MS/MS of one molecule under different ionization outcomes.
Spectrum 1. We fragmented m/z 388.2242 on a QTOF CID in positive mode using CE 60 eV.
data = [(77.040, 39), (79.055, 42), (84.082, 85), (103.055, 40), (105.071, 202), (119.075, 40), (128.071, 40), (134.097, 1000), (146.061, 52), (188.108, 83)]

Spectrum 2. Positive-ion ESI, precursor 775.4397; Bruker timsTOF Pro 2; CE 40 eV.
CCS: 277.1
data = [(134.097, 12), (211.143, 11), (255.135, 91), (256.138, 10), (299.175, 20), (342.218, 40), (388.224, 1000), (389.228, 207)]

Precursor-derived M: 387.2169 from 388.2242 as [M+H]+, 387.2162 from 775.4397 as [2M+H]+.
- Candidate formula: C21H29N3O4
- Peak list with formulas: from the [M+H]+ precursor, 188.108 C12H14NO+; 146.061 C9H8NO+; 134.097 C9H12N+; 105.071 C8H9+; 84.082 C5H10N+
- Assigned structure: N(C)(CC(=O)O)C1CCN(C(=O)C2CC(=O)N(c3cccc(C)c3C)C2)CC1
